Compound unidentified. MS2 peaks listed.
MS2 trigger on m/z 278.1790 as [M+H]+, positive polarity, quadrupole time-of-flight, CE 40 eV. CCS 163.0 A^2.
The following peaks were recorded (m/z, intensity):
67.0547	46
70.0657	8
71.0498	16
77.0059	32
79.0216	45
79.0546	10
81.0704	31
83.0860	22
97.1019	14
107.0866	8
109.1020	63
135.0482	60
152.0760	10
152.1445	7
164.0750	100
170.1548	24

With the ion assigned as [M+H]+, the free molecule has mass 278.1790 - 1.0073 = 277.1717.
Of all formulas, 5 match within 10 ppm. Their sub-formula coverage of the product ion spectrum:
C11H21F2N5O +1.1 ppm, 85%
C13H25ClFN3 -1.4 ppm, 38%
C13H27NO3S +2.0 ppm, 96%
C14H20FN5 +5.2 ppm, 81%
C11H24FN5S -6.9 ppm, 47%
Top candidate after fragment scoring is C13H27NO3S at +2.0 ppm with RDBE 1.
Product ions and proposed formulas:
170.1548 C10H20NO+, loss of C3H8O2S
164.0750 C6H14NO2S+, loss of C7H14O
135.0482 C5H11O2S+, loss of C8H17NO
109.1020 C8H13+, loss of C5H15NO3S
83.0860 C6H11+, loss of C7H17NO3S
81.0704 C6H9+, loss of C7H19NO3S
79.0216 C2H7OS+, loss of C11H21NO2
77.0059 C2H5OS+, loss of C11H23NO2
67.0547 C5H7+, loss of C8H21NO3S
Fragments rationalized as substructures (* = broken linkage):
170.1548 *C(C)NCC1CCOC1C(C)C
164.0750 *CNC(C)CS(=O)(=O)CC
135.0482 *C(C)CS(=O)(=O)CC
Compound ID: [1-(ethanesulfonyl)propan-2-yl]({[(2R,3R)-2-(propan-2-yl)oxolan-3-yl]methyl})amine; molecular formula C13H27NO3S; SMILES CCS(=O)(=O)CC(C)NCC1CCOC1C(C)C
